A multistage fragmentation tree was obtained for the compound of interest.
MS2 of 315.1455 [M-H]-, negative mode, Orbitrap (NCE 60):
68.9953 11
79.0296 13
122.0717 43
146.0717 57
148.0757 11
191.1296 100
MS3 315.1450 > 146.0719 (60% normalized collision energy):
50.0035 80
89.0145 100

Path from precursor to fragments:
C16H19N4O3- -(C8H11NO3)-> C8H8N3-
{"formula": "C16H20N4O3", "name": "2-(1-{1,3-dimethyl-1H-pyrazolo[3,4-b]pyridine-5-carbonyl}piperidin-3-yl)acetic acid", "smiles": "Cc1nn(C)c2ncc(C(=O)N3CCCC(CC(=O)O)C3)cc12"}
